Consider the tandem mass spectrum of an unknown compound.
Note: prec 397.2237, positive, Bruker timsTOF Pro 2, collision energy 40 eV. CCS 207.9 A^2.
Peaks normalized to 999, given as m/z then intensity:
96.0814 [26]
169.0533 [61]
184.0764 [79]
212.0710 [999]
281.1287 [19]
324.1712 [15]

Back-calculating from [M+H]+, 397.2237 - 1.0073 yields a neutral mass of 396.2164 Da.
Neutral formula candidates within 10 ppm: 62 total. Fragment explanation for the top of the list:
C14H30ClFN8O2 0.0 ppm, 100%
C13H30FN8O3P +0.4 ppm, 100%
C22H28N4O3 +0.7 ppm, 100%
C15H28N10OS -1.0 ppm, 100%
Tied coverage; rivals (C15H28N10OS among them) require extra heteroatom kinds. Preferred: C22H28N4O3, +0.7 ppm, RDBE 11.
My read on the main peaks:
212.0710 C13H10NO2+, loss of C9H19N3O
184.0764 C12H10NO+, loss of C10H19N3O2
Likely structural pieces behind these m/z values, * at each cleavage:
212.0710 *C(=O)c1ccc(OC)c(-c2ccccn2)c1
184.0764 *c1ccc(OC)c(-c2ccccn2)c1
Annotation: COc1ccc(C(=O)NC2CCN(CC(=O)N(C)C)CC2)cc1-c1ccccn1, C22H28N4O3
